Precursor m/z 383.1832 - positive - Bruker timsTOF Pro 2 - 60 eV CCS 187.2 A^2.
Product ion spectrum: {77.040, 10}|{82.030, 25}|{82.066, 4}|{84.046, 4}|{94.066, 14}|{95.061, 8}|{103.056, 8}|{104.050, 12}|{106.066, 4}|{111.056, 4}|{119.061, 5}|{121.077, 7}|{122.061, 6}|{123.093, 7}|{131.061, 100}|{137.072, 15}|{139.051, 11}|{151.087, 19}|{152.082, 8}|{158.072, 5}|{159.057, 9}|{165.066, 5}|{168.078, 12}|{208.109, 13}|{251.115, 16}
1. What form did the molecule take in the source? [M+H]+
2. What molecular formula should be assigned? C19H22N6O3
3. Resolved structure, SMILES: c1ccc2cn(CC(=O)NC3CCN(c4cc(=O)n(C)c(=O)n4C)C3)nc2c1
